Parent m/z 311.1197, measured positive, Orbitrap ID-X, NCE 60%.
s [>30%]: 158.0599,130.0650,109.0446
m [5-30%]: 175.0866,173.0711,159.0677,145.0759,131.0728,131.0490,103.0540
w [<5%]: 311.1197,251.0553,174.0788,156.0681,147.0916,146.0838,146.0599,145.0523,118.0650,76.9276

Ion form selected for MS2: [M+H]+
Which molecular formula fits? C18H15FN2O2
Give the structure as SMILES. c1cc(CC(=O)NCc2ccc(-c3ccoc3)nc2)ccc1F
